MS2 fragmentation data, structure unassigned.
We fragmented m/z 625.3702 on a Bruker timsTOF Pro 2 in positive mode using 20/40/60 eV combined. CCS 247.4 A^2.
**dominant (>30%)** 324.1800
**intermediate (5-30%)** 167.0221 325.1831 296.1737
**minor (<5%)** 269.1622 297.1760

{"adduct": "[2M+Na]+", "precursor_ion": "C32H46N10NaO2+", "formula": "C16H23N5O", "groups": "amide, benzene ring", "smiles": "CCC(CC)CN(CC)C(=O)c1ccccc1-n1cnnn1"}
